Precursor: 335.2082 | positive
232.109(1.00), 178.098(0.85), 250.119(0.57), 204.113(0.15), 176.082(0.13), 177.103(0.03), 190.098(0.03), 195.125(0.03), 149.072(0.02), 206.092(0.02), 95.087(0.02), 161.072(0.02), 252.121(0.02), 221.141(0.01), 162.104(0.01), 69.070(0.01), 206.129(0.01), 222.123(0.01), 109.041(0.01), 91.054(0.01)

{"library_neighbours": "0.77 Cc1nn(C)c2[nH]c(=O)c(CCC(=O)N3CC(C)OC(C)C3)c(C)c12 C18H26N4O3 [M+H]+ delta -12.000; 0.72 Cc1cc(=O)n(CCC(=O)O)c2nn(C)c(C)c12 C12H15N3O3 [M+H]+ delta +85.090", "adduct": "[M+H]+", "neutral_mass": "334.2005", "candidate_formulas": "C17H26N4O3 (+1.3 ppm), C15H28F2N4S (+1.9 ppm), C16H31ClN2O3 (-4.2 ppm), C12H26F4N4O2 (+5.2 ppm), C12H24F2N8O (-9.5 ppm); 20 CHNOPSFCl formulas within 10 ppm", "formula": "C17H26N4O3", "precursor_ion": "C17H27N4O3+", "smiles": "CC(OC1CCCC1)C(=O)N1CCCC(c2cc(C(N)=O)[nH]n2)C1", "instrument": "Bruker timsTOF Pro 2", "collision_energy": "40 eV", "ccs": "180.8"}
